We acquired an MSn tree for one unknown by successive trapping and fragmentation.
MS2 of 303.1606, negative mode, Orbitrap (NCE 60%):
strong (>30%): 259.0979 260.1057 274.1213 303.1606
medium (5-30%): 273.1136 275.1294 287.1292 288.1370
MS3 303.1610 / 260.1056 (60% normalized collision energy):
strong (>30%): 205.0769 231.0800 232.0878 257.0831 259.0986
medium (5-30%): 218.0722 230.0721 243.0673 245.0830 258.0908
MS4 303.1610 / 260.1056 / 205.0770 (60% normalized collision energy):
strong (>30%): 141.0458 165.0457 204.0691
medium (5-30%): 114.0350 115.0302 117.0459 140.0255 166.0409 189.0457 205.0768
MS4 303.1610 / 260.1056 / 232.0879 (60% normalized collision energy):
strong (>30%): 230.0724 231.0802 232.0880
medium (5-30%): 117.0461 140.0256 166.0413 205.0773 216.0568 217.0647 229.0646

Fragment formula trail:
C19H19N4-, minus C3H7 gives C16H12N4-, minus CH2N gives C15H10N3-
ADDUCT	[M-H]-
FORMULA	C19H20N4
SMILES	CCCc1nc2c(C)cc(-c3nc4ccccc4n3C)cc2[nH]1
